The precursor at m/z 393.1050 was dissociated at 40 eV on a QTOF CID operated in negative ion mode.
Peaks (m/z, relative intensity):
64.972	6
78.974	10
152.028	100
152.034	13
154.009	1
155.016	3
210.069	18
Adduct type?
[M-H]-
Which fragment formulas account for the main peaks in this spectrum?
210.069 C11H13ClNO-; 152.028 C8H7ClN-; 78.974 HNO2S-
Note: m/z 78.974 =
HNO2S-
Which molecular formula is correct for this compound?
C19H23ClN2O3S
What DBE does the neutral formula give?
9
Which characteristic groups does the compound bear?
tertiary amine; sulfonamide; benzene ring; morpholine; aryl chloride
Report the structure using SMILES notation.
O=S(=O)(Cc1ccccc1)NCC(c1ccccc1Cl)N1CCOCC1
